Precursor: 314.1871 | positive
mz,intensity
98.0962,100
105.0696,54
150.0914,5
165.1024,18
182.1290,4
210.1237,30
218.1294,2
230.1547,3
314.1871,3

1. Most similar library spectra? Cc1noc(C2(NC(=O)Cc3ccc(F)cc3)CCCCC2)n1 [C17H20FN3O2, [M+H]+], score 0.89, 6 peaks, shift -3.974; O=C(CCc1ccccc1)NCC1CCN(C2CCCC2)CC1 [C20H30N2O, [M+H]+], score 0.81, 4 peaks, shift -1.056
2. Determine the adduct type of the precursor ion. [M+H]+
3. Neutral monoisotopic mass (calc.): 313.1790
4. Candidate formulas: C12H29Cl2N5 (-0.6 ppm), C9H25FN7O2P (+2.2 ppm), C18H23N3O2 (+2.5 ppm), C12H25F2N3O4 (-4.8 ppm); 14 CHNOPSFCl formulas within 5 ppm
5. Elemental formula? C18H23N3O2
6. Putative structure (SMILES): Cc1noc(C2(NC(=O)Cc3ccccc3C)CCCCC2)n1
7. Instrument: Orbitrap ID-X
8. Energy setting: NCE 30
